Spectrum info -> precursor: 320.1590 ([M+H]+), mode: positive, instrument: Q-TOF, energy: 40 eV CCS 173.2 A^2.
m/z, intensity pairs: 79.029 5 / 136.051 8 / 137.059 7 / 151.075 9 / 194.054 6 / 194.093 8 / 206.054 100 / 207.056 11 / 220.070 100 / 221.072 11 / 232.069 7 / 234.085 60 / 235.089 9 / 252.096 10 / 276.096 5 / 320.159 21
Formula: C14H20F3N3O2
Groups: aniline nitrogen; trifluoromethyl
Smiles: C(F)(F)(F)COc1ccc(N2CCCOC(C(C)C)C2)nn1
